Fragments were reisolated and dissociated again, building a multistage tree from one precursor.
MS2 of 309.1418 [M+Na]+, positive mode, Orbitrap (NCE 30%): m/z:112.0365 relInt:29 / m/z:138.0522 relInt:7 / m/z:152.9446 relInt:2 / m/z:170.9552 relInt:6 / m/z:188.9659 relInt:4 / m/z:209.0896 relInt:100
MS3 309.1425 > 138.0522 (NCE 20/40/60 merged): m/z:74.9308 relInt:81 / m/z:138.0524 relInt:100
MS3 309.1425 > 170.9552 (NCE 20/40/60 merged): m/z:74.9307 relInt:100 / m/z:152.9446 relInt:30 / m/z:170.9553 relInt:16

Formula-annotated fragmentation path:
C13H22N2NaO5+ -(C8H13NO3)-> C5H9NNaO2+
1. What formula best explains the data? C13H22N2O5
2. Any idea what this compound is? Boc-ala-pro-oh
3. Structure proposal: OC(=O)C1CCCN1C(=O)C(C)NC(=O)OC(C)(C)C
